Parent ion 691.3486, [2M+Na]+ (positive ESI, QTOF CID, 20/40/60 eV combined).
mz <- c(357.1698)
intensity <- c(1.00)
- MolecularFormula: C20H22N4O
